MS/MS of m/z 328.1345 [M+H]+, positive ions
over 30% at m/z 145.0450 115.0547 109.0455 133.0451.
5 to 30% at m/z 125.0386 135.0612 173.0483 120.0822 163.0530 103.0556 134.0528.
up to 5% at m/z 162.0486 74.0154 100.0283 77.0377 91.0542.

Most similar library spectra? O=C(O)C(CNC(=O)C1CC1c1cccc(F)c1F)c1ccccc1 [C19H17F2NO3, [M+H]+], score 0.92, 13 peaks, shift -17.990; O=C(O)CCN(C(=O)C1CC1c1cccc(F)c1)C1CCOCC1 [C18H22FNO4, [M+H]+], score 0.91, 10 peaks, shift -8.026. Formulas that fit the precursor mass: C19H18FNO3 (+0.5 ppm), C12H24ClFN3O2P (-2.0 ppm), C14H21F4NOS (-2.4 ppm), C13H19FN5O2P (+3.6 ppm), C9H19ClF5N5 (+7.1 ppm); 47 CHNOPSFCl formulas within 10 ppm. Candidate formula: C19H18FNO3. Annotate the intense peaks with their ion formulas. 145.0450 C10H6F+; 115.0547 C9H7+; 109.0455 C7H6F+. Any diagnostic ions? 109.0455 = fluorobenzyl; 91.0542 = benzyl/tropylium; 77.0377 = phenyl. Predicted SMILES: C(c1ccccc1)C(NC(=O)C1CC1c1ccc(F)cc1)C(=O)O. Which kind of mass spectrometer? Bruker timsTOF Pro 2. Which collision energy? 60 eV. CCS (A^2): 257.6.
